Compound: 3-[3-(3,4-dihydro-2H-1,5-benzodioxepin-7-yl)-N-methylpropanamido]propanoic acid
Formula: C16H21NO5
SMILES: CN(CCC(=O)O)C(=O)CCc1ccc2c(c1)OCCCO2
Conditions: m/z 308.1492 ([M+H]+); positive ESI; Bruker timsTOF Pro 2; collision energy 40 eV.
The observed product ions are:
mz,intensity
104.0711,10
117.0709,3
123.0447,3
135.0451,23
135.0810,3
163.0761,100
177.0916,3
205.0867,4
